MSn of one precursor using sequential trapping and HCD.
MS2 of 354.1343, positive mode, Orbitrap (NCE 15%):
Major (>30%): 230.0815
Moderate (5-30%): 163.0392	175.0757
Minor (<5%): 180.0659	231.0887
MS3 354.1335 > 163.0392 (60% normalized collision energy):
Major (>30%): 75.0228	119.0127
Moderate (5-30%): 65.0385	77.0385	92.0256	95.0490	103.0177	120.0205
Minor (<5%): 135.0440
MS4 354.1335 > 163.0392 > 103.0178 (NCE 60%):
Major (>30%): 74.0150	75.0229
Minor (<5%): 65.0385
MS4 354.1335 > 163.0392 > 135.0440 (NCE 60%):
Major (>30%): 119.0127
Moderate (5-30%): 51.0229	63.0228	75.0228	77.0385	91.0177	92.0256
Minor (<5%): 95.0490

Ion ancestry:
C20H20NO5+ -(C11H13NO2)-> C9H7O3+ -(C2H4O2)-> C7H3O+
C20H20NO5+ -(C11H13NO2)-> C9H7O3+ -(CO)-> C8H7O2+
{"adduct": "[M+H]+", "formula": "C20H19NO5", "smiles": "COC(=O)c1ccc(C(=O)NCC#CCOc2ccccc2OC)cc1"}
